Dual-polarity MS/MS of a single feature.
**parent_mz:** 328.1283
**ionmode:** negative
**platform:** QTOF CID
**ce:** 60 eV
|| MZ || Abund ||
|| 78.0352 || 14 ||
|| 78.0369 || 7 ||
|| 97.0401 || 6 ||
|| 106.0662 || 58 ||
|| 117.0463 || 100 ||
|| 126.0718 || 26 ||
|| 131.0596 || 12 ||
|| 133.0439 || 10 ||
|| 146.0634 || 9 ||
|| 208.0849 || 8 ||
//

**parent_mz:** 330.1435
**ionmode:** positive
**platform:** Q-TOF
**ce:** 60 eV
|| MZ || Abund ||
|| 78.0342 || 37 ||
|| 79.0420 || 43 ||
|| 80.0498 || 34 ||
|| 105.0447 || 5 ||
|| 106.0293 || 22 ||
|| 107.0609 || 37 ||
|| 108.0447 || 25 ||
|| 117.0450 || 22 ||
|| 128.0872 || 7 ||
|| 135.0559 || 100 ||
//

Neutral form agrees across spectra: 329.1356 from 328.1283 as [M-H]-, 329.1362 from 330.1435 as [M+H]+.
- Assigned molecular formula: C15H18F3N3O2
- Annotated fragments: from the [M+H]+ precursor, 108.0447 C6H6NO+, 107.0609 C6H7N2+, 80.0498 C5H6N+, 79.0420 C5H5N+, 78.0342 C5H4N+
- Name: N-{2-[2,2-dimethyl-3-(trifluoromethyl)pyrrolidin-1-yl]-2-oxoethyl}pyridine-3-carboxamide
- SMILES: CC1(C)C(C(F)(F)F)CCN1C(=O)CNC(=O)c1cccnc1
